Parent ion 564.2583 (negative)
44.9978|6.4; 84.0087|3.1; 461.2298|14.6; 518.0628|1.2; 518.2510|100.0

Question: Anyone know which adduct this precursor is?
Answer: [M+HCOO]-
Question: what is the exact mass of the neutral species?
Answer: 519.2594
Question: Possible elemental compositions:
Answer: C20H47ClN5O2PS2 (+0.7 ppm), C29H36F3NO4 (+0.9 ppm), C27H33N7O4 (+1.3 ppm), C19H37N9O6S (+2.6 ppm), C19H35ClF5N9 (-4.5 ppm); 103 CHNOPSFCl formulas within 5 ppm
Question: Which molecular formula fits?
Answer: C27H33N7O4
Question: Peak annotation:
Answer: 518.2510 C27H32N7O4-; 461.2298 C25H29N6O3-; 44.9978 CHO2-
Question: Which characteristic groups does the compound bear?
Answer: urea; benzene ring; morpholine; pyrazole; pyrimidine
Question: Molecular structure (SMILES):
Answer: CNC(=O)Nc1ccc(-c2nc(N3CC4CCC(C3)O4)c3cnn(C4CCC5(CC4)OCCO5)c3n2)cc1
Question: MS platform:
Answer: Orbitrap ID-X
Question: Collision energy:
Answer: 20% (normalized)
